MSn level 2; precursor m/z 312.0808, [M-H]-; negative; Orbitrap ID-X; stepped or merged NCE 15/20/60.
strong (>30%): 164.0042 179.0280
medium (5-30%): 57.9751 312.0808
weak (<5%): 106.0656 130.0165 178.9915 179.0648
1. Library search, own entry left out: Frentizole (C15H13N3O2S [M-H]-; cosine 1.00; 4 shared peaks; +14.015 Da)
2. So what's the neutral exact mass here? 313.0885
3. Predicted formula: C16H15N3O2S
4. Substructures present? methoxy, urea, benzene ring, thiazole
5. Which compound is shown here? 1-(6-methoxy-1,3-benzothiazol-2-yl)-3-(3-methylphenyl)urea
6. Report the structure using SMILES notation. Cc1cccc(NC(=O)Nc2nc3ccc(OC)cc3s2)c1
